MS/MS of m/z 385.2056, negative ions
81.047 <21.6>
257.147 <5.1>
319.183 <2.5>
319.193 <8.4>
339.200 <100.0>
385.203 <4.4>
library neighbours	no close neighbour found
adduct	[M+HCOO]-
formula	C17H26F2N4O
fragments	339.200 C17H25F2N4O-, 319.193 C17H24FN4O-, 257.147 C13H19F2N2O-
smiles	FC1(F)CCC(CNC(=O)N2CCCC(n3cc(C)cn3)C2)CC1
instrument	Bruker timsTOF Pro 2
collision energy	stepped 20/40/60 eV
ccs	193.4
